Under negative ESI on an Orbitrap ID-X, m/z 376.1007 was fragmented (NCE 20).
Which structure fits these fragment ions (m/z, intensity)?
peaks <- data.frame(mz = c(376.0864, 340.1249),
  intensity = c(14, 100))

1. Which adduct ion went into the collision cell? [M+Cl]-
2. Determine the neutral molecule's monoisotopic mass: 341.1310
3. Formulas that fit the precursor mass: C17H19N5OS (+0.8 ppm), C12H22F2N3O4P (-0.9 ppm), C13H24FNO6S (+1.4 ppm), C8H19F4N5O5 (-2.7 ppm), C22H16FN3 (-4.5 ppm); 26 CHNOPSFCl formulas within 5 ppm
4. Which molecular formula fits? C17H19N5OS
5. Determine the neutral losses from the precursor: ClH (hydrogen chloride) to 340.1249
6. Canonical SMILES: c1cnc2ncnc(NCC(c3ccsc3)N3CCOCC3)c2c1
